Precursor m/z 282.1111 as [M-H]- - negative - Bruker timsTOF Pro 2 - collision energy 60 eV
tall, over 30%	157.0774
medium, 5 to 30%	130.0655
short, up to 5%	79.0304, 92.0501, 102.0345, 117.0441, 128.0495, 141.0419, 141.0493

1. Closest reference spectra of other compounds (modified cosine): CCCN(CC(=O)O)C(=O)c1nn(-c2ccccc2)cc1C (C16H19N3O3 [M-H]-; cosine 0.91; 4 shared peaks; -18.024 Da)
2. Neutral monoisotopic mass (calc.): 283.1182
3. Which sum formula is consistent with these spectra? C13H13N7O
4. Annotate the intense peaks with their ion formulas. 157.0774 C10H9N2-; 128.0495 C9H6N-
5. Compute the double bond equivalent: 11
6. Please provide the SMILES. Cc1cn(-c2ccccc2)nc1C(=O)NCc1nnn[nH]1
7. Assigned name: 4-methyl-1-phenyl-N-[(1H-1,2,3,4-tetrazol-5-yl)methyl]-1H-pyrazole-3-carboxamide
